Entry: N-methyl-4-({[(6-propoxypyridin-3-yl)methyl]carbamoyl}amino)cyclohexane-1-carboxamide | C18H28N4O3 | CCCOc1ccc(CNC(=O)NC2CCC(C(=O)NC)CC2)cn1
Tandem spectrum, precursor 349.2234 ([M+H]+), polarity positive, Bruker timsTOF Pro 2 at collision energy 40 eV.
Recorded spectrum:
80.051	46 = C5H6N+
81.071	55 = C6H9+
83.087	165 = C6H11+
108.045	1000 = C6H6NO+
125.072	336 = C6H9N2O+
126.092	451 = C7H12NO+
140.108	658 = C8H14NO+
150.092	64 = C9H12NO+
151.051	139 = C7H7N2O2+
157.134	34 = C8H17N2O+
167.119	50 = C9H15N2O+
183.114	83 = C9H15N2O2+
